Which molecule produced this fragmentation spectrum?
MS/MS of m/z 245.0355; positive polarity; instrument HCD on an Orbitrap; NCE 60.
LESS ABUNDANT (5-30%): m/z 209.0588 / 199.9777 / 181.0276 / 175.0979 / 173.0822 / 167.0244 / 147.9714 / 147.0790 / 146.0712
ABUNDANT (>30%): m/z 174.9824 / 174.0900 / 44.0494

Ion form [M+H]+; neutral M computed as 245.0355 - 1.0073 = 244.0282.
Within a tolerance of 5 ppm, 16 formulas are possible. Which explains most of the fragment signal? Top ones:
C10H7F3N2S +0.1 ppm, 46%
C9H10Cl2N4 -0.1 ppm, 94%
C6H13ClN2O4S -1.0 ppm, 54%
C7H6ClFN6O +2.7 ppm, 32%
C5H11ClFN4O2P -4.1 ppm, 39%
No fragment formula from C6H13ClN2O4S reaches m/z 174.0900, yet C9H10Cl2N4 explains it as C9H10N4+.
Selected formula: C9H10Cl2N4 (error -0.1 ppm, RDBE 6).
Proposed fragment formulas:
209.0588 C9H10ClN4+, loss of hydrogen chloride (ClH)
199.9777 C7H4Cl2N3+, loss of C2H7N
175.0979 C9H11N4+, loss of Cl2
174.9824 C6H5Cl2N2+, loss of C3H6N2
174.0900 C9H10N4+, loss of Cl2H
173.0822 C9H9N4+, loss of Cl2H2
147.0790 C8H9N3+, loss of CH2Cl2N
146.0712 C8H8N3+, loss of CH3Cl2N
44.0494 C2H6N+, loss of C7H5Cl2N3
Best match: apraclonidine (C9H10Cl2N4), SMILES Nc1cc(Cl)c(NC2=NCCN2)c(Cl)c1
Likely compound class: Benzenoids > Benzene and substituted derivatives > Halobenzenes
